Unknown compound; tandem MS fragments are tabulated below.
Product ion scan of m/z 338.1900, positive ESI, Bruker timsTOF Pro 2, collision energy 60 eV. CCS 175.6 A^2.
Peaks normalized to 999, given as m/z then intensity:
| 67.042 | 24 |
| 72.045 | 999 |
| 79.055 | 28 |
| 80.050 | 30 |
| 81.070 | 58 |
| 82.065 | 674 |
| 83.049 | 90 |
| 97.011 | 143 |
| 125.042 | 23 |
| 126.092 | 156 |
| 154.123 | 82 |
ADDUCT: [M+H]+
FORMULA: C17H27N3O2S
GROUPS: amide; urea; piperidine; thiophene
SMILES: CC(Cc1cccs1)NC(=O)N1CCC(CC(=O)N(C)C)CC1
